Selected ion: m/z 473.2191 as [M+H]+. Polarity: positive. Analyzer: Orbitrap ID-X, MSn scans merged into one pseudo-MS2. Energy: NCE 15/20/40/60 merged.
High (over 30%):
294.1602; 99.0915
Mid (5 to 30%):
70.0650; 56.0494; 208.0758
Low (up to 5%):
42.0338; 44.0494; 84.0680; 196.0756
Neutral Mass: 472.2111
Precursor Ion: C27H29N4O4+
Fragments: 294.1602 C18H20N3O+, 208.0758 C14H10NO+, 99.0915 C5H11N2+, 70.0650 C4H8N+, 56.0494 C3H6N+
Formula: C27H28N4O4
Rdbe: 16
Groups: methoxy, tertiary amine, urea, benzene ring, piperazine
Smiles: COc1ccc(NC(=O)N2CCN(Cc3nc4cc(-c5ccccc5)ccc4o3)CC2)c(OC)c1
